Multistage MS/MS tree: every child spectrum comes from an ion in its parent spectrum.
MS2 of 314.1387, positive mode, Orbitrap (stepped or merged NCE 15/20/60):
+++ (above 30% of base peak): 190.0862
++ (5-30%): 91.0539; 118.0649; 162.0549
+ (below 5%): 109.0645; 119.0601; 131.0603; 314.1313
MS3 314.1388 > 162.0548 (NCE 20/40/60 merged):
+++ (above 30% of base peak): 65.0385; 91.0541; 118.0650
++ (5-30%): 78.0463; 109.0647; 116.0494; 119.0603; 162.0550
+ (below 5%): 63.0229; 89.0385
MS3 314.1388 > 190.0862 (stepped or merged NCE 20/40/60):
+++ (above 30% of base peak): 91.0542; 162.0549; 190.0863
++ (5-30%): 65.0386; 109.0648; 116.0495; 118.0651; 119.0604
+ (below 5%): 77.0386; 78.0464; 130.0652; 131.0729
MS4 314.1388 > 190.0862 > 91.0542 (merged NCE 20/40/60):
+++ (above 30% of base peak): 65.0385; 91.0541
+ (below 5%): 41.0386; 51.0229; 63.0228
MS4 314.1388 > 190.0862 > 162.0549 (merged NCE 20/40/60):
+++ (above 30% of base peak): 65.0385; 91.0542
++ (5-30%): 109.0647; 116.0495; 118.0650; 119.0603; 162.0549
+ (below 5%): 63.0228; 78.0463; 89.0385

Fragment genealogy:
C18H20NO4+ -(C9H12O2)-> C9H8NO2+
C18H20NO4+ -(C7H8O2)-> C11H12NO2+ -(C4H5NO2)-> C7H7+
C18H20NO4+ -(C7H8O2)-> C11H12NO2+ -(C2H4)-> C9H8NO2+
1. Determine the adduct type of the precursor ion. [M+H]+
2. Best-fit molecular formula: C18H19NO4
3. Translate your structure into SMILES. COc1ccccc1OCCCn1c(=O)oc2ccc(C)cc21
